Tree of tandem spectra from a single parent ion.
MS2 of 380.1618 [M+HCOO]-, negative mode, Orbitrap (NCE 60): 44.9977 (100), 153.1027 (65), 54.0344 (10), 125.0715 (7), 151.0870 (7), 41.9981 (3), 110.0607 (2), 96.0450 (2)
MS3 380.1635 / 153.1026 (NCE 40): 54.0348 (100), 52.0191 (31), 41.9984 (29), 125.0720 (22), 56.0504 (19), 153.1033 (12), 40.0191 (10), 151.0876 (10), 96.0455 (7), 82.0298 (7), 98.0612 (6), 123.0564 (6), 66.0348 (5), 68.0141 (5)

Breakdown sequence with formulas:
C18H23FN3O5-, minus C10H10FNO4 gives C8H13N2O-
{"formula": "C17H22FN3O3", "smiles": "COc1ccc(CNC(=O)N2CCCC2C(=O)NC2CC2)cc1F"}
